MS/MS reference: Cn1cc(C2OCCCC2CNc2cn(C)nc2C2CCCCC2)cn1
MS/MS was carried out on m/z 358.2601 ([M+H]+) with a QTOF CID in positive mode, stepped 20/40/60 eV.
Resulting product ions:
358.261:999 135.092:637 179.118:591 95.061:247 192.150:170 161.108:138 108.081:94 94.066:78
